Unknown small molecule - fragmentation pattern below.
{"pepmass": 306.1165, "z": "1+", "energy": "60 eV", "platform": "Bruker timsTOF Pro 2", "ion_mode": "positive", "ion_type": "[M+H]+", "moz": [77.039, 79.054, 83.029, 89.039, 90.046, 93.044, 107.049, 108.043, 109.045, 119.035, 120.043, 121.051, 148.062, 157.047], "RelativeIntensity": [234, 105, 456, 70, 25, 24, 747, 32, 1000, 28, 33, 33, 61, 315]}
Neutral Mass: 305.1088
Precursor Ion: C14H14F2N5O+
Fragments: 157.047 C8H7F2O+; 148.062 C6H6N5+; 121.051 C5H5N4+; 109.045 C7H6F+; 107.049 C7H7O+; 89.039 C7H5+; 79.054 C6H7+; 77.039 C6H5+
Diagnostic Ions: 77.039 = phenyl
Formula: C14H13F2N5O
Smiles: CN(Cc1cccc(OC(F)F)c1)c1ncnc2[nH]ncc12
